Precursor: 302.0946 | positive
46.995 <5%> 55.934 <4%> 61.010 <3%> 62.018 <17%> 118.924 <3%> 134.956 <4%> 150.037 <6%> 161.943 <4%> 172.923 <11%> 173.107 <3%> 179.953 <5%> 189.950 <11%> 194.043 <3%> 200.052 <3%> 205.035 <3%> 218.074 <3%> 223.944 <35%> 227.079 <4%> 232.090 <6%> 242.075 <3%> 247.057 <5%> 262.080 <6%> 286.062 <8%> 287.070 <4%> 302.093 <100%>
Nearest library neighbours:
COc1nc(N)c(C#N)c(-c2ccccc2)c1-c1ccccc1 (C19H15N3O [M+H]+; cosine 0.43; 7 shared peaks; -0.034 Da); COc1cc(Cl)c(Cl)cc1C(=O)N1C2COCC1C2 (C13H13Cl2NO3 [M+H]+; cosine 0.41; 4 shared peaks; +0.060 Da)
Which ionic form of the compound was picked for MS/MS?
[M+H-H2O]+
Formula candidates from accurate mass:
C10H17F4N3O2S (+0.4 ppm), C8H20ClFN5O3P (+0.8 ppm), C9H22ClN3O5S (+3.2 ppm), C15H17N3O3S (-3.7 ppm), C9H16F3N3O6 (-3.9 ppm); 29 CHNOPSFCl formulas within 5 ppm
Composition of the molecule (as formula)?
C15H17N3O3S
MS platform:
Orbitrap ID-X
CE:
stepped or merged NCE 20/60
